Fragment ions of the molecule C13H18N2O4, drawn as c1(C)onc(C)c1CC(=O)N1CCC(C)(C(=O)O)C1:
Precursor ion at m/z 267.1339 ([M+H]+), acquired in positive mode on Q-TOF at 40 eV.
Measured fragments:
strong (>30%): 110.060 84.081
medium (5-30%): 138.056 130.087 128.071 112.076 85.065 82.065 68.050
weak (<5%): 197.129 184.098 96.044
